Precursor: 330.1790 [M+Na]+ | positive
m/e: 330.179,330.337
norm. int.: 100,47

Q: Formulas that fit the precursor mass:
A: C16H25N3O3 (+0.6 ppm), C14H27F2N3S (+1.3 ppm), C14H30NO4P (-4.8 ppm); 7 CHNOPSFCl formulas within 5 ppm
Q: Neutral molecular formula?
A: C16H25N3O3
Q: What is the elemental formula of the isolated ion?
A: C16H25N3NaO3+
Q: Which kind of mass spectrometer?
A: Orbitrap ID-X
Q: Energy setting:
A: NCE 20%
